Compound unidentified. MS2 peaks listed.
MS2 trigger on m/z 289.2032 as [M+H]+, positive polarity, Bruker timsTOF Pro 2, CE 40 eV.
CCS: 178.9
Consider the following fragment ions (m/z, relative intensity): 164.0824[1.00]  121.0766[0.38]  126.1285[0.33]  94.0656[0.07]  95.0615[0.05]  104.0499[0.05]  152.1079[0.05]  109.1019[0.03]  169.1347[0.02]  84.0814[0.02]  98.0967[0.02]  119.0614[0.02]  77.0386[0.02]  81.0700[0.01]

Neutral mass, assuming [M+H]+: 289.2032 - 1.0073 = 288.1959 Da.
Entry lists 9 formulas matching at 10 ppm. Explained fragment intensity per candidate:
C13H25FN4O2 -0.8 ppm, 29%
C14H29N2O2P -2.6 ppm, 29%
C16H24N4O +3.2 ppm, 100%
C9H21FN10 +8.5 ppm, 45%
Unlike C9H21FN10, C16H24N4O can explain m/z 152.1079, namely as C9H14NO+.
C16H24N4O was retained as the molecular formula: +3.2 ppm, RDBE 7, best fragment agreement.
Going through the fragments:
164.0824 C8H10N3O+, loss of C8H15N
152.1079 C9H14NO+, loss of C7H11N3
126.1285 C8H16N+, loss of C8H9N3O
121.0766 C7H9N2+, loss of C9H16N2O
104.0499 C7H6N+, loss of C9H19N3O
95.0615 C5H7N2+, loss of C11H18N2O
94.0656 C6H8N+, loss of C10H17N3O
The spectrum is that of N-(4,5,6,7-tetrahydro-1H-1,3-benzodiazol-5-yl)-7-azaspiro[3.5]nonane-7-carboxamide, C16H24N4O, SMILES O=C(NC1CCc2[nH]cnc2C1)N1CCC2(CCC2)CC1.
